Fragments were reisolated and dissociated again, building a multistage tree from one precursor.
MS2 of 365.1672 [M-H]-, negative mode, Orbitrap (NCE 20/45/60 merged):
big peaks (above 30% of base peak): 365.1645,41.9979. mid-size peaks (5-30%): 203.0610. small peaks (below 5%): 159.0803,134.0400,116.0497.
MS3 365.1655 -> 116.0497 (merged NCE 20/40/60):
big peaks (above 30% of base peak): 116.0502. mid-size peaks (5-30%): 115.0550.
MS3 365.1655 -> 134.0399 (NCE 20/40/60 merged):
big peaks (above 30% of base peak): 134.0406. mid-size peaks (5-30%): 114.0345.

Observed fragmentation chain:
C22H22FN2O2- -(C14H16FNO2)-> C8H6N-
Question: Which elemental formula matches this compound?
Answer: C22H23FN2O2
Question: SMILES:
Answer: O=C(NCCc1c[nH]c2ccc(F)cc12)C1(c2ccccc2)CCOCC1
